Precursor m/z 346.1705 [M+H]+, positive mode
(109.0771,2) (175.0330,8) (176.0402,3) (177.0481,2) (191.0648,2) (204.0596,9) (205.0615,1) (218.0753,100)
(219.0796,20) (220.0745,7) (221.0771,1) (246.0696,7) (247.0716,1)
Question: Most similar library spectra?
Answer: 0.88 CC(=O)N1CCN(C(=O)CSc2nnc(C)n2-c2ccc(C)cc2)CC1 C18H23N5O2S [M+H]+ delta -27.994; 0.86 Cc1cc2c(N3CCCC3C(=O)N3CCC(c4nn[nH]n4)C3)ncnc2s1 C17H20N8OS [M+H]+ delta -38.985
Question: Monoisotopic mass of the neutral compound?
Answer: 345.1623
Question: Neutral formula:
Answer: C17H23N5OS
Question: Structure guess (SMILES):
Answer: Cc1cc(N(C)CC(=O)N2CCN(C)CC2)nc(-c2cccs2)n1
Question: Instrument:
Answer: Bruker timsTOF Pro 2
Question: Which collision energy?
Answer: 40 eV
Question: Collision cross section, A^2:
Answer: 184.5
